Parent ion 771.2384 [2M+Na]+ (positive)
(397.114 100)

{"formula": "C20H17F3N2O2", "instrument": "Bruker timsTOF Pro 2", "collision_energy": "60 eV", "ccs": "261.2"}
